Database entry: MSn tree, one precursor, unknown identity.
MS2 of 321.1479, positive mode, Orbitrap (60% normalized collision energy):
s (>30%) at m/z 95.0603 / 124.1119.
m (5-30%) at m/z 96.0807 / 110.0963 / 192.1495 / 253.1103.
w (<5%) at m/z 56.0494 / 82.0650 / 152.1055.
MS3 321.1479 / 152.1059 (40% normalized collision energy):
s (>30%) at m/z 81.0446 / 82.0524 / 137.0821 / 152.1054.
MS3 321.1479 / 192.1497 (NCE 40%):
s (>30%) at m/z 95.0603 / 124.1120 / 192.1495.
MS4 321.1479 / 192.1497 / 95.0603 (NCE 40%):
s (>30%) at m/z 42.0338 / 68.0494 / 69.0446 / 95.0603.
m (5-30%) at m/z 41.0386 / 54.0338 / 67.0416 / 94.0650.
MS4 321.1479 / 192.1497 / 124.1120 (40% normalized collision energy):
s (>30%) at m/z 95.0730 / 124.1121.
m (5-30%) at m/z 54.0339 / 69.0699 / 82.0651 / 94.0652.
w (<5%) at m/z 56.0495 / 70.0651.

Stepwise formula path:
C16H22ClN4O+, minus C5H4ClNO gives C11H18N3+, minus C6H11N gives C5H7N2+
C16H22ClN4O+, minus C5H4ClNO gives C11H18N3+, minus C3H4N2 gives C8H14N+
What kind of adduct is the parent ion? [M+H]+. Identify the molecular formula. C16H21ClN4O. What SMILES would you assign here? Clc1cnccc1OCC1CCN(CCn2cccn2)CC1.
